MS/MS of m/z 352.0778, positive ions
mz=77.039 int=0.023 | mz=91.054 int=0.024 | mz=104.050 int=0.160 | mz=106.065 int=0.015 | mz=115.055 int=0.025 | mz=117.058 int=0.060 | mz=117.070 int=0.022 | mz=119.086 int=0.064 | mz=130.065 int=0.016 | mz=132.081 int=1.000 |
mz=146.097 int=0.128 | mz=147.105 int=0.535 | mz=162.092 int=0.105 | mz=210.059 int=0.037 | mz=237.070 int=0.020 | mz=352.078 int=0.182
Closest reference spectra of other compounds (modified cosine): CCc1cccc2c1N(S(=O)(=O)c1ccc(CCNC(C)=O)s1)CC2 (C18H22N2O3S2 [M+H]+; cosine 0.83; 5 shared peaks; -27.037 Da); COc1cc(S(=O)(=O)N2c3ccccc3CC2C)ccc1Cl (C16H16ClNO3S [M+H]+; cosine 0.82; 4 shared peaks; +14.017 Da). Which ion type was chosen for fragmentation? [M+H]+. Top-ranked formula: C17H18ClNO3S. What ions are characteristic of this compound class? 91.054 = benzyl/tropylium; 77.039 = phenyl. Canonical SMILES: COc1ccc(Cl)cc1S(=O)(=O)N1c2ccccc2CCC1C. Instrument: Bruker timsTOF Pro 2. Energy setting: stepped 20/40/60 eV. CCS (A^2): 174.9.
